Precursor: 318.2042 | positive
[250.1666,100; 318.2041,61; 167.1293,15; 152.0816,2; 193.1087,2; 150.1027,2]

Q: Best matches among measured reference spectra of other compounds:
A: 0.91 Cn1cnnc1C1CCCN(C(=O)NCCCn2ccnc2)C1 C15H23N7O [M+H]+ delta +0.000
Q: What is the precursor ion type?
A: [M+H]+
Q: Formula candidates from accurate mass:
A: C15H23N7O (+1.6 ppm), C15H31N3S2 (+3.1 ppm), C20H25F2N (+4.5 ppm), C10H23F4N7 (+5.7 ppm), C17H29F2NS (-6.2 ppm); 15 CHNOPSFCl formulas within 10 ppm
Q: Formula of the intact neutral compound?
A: C15H23N7O
Q: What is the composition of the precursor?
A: C15H24N7O+
Q: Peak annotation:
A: 250.1666 C12H20N5O+; 167.1293 C8H15N4+
Q: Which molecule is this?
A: N-[1-(1H-imidazol-1-yl)propan-2-yl]-3-(4-methyl-4H-1,2,4-triazol-3-yl)piperidine-1-carboxamide
Q: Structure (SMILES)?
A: CC(Cn1ccnc1)NC(=O)N1CCCC(c2nncn2C)C1
Q: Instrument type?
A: Bruker timsTOF Pro 2
Q: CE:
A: 20 eV
Q: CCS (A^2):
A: 168.1
